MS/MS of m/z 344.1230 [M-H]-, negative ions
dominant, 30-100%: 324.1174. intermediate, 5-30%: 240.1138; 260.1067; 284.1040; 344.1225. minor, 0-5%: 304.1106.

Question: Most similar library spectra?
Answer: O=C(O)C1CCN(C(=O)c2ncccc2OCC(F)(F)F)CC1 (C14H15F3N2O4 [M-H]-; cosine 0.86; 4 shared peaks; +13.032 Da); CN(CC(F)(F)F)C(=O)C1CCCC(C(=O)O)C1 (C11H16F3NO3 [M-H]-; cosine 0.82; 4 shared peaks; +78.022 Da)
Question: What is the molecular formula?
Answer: C15H18F3N3O3
Question: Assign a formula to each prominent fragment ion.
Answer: 324.1174 C15H16F2N3O3-; 284.1040 C15H14N3O3-; 240.1138 C14H14N3O-
Question: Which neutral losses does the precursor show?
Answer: FH (hydrogen fluoride) to 324.1174
Question: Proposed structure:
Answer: O=C(CC(F)(F)F)NCC1CCCN(c2cccc(C(=O)O)n2)C1
Question: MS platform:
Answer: Bruker timsTOF Pro 2
Question: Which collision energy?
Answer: 20 eV
Question: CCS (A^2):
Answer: 185.5
